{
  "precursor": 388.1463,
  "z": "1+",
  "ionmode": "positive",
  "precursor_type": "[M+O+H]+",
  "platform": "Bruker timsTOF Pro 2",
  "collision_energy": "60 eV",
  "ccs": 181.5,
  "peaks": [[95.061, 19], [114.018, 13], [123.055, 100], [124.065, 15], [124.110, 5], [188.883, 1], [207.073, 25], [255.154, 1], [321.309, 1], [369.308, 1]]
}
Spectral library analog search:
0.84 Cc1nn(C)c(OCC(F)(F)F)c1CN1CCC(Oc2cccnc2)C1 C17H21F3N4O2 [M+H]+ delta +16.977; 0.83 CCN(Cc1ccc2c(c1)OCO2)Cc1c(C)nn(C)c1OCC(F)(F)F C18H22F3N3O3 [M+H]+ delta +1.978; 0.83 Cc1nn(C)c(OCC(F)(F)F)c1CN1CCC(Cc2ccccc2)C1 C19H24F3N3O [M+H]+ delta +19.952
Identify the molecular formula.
C17H20F3N3O3
Key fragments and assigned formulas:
123.055 C6H7N2O+
Write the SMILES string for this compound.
c1(CN(C)Cc2ccc3c(c2)OCO3)c(C)nn(C)c1OCC(F)(F)F
